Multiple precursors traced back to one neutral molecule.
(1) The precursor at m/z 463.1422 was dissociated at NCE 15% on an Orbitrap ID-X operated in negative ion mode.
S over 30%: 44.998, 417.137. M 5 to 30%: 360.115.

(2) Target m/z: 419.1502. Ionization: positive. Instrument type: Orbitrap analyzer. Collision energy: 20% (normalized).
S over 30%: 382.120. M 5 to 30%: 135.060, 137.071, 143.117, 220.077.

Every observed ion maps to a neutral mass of 418.1440 from 463.1422 as [M+HCOO]-; 418.1429 from 419.1502 as [M+H]+.
- Composition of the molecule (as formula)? C23H19FN4O3
- Interpreted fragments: from the [M+H]+ precursor, 135.060 C9H8F+
- Structure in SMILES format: C#CCNC(=O)c1cccc(-c2noc(C3CC(=O)N(C)C3c3ccc(F)cc3)n2)c1
